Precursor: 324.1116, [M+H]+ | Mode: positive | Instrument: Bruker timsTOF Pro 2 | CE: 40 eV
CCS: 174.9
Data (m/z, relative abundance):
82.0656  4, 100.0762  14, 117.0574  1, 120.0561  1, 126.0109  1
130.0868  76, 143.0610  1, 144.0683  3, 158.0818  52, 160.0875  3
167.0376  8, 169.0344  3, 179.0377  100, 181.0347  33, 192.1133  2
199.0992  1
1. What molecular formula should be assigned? C15H18ClN3O3
2. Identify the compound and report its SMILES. c1c(Cl)ccc2c1nc(CN1CC(O)CC1C(=O)OC)n2C
